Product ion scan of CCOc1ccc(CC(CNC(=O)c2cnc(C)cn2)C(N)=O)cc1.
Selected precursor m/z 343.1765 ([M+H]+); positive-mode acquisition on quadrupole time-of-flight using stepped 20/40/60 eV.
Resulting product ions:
93.0451, 17 <C5H5N2+>;
105.0701, 20 <C8H9+>;
107.0496, 67 <C7H7O+>;
133.0652, 30 <C9H9O+>;
135.0806, 38 <C9H11O+>;
138.0668, 32 <C6H8N3O+>;
189.0914, 100 <C12H13O2+>;
326.1508, 15 <C18H20N3O3+>
Ion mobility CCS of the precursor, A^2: 186.4
